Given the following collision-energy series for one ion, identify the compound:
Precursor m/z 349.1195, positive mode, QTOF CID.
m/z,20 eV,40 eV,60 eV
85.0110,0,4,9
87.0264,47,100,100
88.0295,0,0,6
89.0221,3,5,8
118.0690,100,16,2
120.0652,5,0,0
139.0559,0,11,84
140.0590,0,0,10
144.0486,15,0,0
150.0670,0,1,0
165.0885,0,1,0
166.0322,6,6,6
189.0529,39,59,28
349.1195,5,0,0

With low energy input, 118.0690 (C5H12NS+) is the prominent product ion; with high energy input, 87.0264 (C4H7S+) is.
1. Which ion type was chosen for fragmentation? [M+H]+
2. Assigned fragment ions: 189.0529 C9H8F3O+, 118.0690 C5H12NS+, 87.0264 C4H7S+
3. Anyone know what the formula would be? C15H19F3N2O2S
4. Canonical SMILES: COc1ccc(C(NC(=O)N(C)C2CCSC2)C(F)(F)F)cc1
